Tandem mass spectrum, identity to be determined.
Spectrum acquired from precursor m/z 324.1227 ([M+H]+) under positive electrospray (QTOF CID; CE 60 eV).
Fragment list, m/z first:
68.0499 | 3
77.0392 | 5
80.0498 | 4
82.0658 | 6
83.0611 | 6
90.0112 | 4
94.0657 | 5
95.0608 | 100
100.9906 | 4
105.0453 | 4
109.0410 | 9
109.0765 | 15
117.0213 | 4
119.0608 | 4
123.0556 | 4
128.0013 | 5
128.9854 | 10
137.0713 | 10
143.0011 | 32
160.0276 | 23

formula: C14H18ClN5O2
groups: methoxy, aniline nitrogen, pyrazole, pyrimidine, aryl chloride
smiles: COc1ncc(Cl)c(NC2CCCOC2c2cnn(C)c2)n1
